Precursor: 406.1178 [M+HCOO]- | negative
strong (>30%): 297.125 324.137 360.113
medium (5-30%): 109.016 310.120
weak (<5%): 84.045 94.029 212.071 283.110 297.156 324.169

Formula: C18H20ClN3O3
Neutral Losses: CH2O2 (formic acid from the adduct) to 360.113
Rdbe: 10
Smiles: N1(Cc2ccc(CNC(=O)Cc3c(C)noc3Cl)cc2)CCCC1=O
Name: 2-(5-chloro-3-methyl-1,2-oxazol-4-yl)-N-({4-[(2-oxopyrrolidin-1-yl)methyl]phenyl}methyl)acetamide
Instrument: Bruker timsTOF Pro 2
Collision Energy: 20/40/60 eV combined
Ccs: 268.3
